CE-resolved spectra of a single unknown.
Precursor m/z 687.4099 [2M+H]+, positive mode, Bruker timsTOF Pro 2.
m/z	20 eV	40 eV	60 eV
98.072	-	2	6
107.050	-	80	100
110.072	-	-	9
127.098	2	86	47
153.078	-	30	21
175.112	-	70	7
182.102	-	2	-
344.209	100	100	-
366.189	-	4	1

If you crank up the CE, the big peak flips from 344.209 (C18H26N5O2+) to 107.050 (C7H7O+).
FRAGMENTS: 344.209 C18H26N5O2+; 175.112 C12H15O+; 153.078 C6H9N4O+; 127.098 C5H11N4+; 107.050 C7H7O+
FORMULA: C18H25N5O2
SMILES: CCn1cnnc1CNC(=O)NCc1ccc(OC2CCCC2)cc1
NAME: 1-{[4-(cyclopentyloxy)phenyl]methyl}-3-[(4-ethyl-4H-1,2,4-triazol-3-yl)methyl]urea
